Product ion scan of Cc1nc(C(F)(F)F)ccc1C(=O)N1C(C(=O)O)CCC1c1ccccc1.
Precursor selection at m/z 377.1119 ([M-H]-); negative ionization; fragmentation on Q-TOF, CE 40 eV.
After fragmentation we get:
m/z;RelativeIntensity (%)
160.038;100
172.077;2
202.049;2
227.044;4
229.060;7
305.092;4
